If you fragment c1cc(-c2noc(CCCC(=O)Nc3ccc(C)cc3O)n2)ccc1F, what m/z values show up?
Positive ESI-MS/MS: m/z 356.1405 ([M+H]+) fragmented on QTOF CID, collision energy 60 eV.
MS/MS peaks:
mz,intensity
75.0231,65
77.0391,268
79.0547,229
94.0656,412
95.0295,582
106.0654,466
107.0495,199
110.0405,80
122.0605,375
124.0560,96
124.0761,432
135.0358,193
137.0512,999
146.0603,200
148.0209,173
150.0577,58
151.0667,94
163.0307,188
174.0353,163
174.0917,229
Collision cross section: 186.6
